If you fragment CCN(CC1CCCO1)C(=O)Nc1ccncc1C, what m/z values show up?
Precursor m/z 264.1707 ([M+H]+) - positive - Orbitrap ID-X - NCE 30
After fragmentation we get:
mz 83.0491 | RelativeIntensity 3
mz 85.0647 | RelativeIntensity 7
mz 110.0601 | RelativeIntensity 3
mz 128.1070 | RelativeIntensity 20
mz 130.1226 | RelativeIntensity 65
mz 135.0553 | RelativeIntensity 100
mz 156.1019 | RelativeIntensity 30
mz 264.1710 | RelativeIntensity 5
